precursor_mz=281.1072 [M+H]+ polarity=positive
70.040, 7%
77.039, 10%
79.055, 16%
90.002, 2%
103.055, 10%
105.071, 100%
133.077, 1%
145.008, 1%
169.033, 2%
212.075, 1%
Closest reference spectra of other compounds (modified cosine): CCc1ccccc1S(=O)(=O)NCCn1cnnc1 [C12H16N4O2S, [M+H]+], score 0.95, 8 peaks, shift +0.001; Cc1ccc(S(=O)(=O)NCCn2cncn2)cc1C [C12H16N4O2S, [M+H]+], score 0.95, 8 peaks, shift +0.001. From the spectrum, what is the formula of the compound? C12H16N4O2S. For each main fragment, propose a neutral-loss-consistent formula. 105.071 C8H9+; 103.055 C8H7+; 77.039 C6H5+. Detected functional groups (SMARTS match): sulfonamide; benzene ring. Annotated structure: Cc1ccc(S(=O)(=O)NCCn2cncn2)c(C)c1. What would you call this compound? 2,4-dimethyl-N-[2-(1H-1,2,4-triazol-1-yl)ethyl]benzene-1-sulfonamide. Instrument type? Bruker timsTOF Pro 2. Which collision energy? 40 eV. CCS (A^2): 164.0.
